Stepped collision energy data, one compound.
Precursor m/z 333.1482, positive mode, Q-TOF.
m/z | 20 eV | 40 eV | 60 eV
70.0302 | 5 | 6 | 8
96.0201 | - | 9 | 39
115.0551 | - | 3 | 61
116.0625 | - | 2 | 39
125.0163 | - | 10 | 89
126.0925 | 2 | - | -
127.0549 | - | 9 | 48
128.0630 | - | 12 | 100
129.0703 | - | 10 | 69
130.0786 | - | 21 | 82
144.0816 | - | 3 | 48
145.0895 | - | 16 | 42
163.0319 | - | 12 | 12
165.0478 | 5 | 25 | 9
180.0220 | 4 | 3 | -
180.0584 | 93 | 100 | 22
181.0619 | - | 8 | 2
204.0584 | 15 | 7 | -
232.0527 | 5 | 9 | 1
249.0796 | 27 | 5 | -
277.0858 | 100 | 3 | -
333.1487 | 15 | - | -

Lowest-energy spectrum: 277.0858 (C13H14ClN4O+) on top. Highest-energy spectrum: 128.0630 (C10H8+) on top.
Q: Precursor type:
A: [M+H]+
Q: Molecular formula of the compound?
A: C17H21ClN4O
Q: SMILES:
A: CC(C)(C)n1cc(C(=O)N2CCC(c3ccc(Cl)cc3)C2)nn1
